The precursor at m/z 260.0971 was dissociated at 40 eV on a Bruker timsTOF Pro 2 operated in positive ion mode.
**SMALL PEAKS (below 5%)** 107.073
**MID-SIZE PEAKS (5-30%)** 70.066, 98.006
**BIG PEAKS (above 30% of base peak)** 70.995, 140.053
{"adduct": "[M+H]+", "candidate_formulas": "C13H19Cl2N (+1.4 ppm), C9H20ClFNO2P (-2.3 ppm), C12H13N5S (+2.5 ppm); 22 CHNOPSFCl formulas within 10 ppm", "formula": "C12H13N5S", "precursor_ion": "C12H14N5S+", "rdbe": "9", "smiles": "c1(C(C)C)nc(CNc2ncncc2C#N)cs1"}
